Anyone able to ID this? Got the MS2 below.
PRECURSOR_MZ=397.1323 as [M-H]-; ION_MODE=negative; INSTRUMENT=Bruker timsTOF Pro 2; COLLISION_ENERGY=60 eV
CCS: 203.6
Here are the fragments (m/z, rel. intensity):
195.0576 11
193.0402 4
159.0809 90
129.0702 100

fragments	195.0576 C11H12ClO-; 159.0809 C11H11O-; 129.0702 C10H9-
formula	C22H23ClN2O3
rdbe	12
smiles	CN1C(=O)CCc2cc(NC(=O)C3(c4ccc(Cl)cc4)CCOCC3)ccc21
name	4-(4-chlorophenyl)-N-(1-methyl-2-oxo-1,2,3,4-tetrahydroquinolin-6-yl)oxane-4-carboxamide
